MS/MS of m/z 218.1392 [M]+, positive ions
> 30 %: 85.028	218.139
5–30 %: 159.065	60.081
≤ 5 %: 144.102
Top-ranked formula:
C10H20NO4+
Diagnostic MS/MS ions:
85.028 = acylcarnitine marker, 60.081 = protonated trimethylamine
Canonical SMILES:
C(=O)(O)CC(C[N+](C)(C)C)OC(=O)CC
Best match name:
Propionyl-L-Carnitine
Has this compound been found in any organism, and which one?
Homo sapiens
Instrument:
Orbitrap ID-X
Energy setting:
NCE 20
